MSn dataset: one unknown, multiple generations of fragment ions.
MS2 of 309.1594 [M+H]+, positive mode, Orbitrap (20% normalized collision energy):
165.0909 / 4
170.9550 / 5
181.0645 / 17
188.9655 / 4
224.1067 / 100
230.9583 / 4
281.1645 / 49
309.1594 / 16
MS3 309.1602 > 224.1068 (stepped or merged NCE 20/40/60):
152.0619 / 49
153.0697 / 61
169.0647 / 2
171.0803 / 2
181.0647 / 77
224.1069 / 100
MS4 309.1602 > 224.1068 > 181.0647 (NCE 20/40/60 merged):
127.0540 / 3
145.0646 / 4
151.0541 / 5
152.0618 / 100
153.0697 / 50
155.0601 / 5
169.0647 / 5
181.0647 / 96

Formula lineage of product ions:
C19H21N2O2+ -(C4H7NO)-> C15H14NO+ -(C2H5N)-> C13H9O+
1. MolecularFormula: C19H20N2O2
2. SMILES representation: CCC1C(=O)NCCN1C(=O)c1ccc(-c2ccccc2)cc1
